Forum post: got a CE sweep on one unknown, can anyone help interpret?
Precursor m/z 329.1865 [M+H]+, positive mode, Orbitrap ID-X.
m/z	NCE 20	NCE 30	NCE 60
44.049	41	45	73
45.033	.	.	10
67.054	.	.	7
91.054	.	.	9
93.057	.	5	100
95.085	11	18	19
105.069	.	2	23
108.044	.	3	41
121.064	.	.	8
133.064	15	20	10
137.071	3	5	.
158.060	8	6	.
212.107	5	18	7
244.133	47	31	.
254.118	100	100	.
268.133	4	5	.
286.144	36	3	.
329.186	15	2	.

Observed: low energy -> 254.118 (C16H16NO2+) base peak; high energy -> 93.057 (C6H7N+) base peak.
Formula: C19H24N2O3. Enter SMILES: COCCc1ccc(Oc2ccc(NC(=O)CC(C)N)cc2)cc1.
